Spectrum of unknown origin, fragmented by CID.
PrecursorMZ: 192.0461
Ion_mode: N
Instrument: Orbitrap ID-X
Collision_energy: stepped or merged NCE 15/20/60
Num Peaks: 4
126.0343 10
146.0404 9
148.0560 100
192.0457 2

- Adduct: [M-H]-
- Give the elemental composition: C10H8FNO2
- Deduced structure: C(C(=O)O)c1c[nH]c2cc(F)ccc12
- Name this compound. 6-Fluoroindole-3-acetic acid
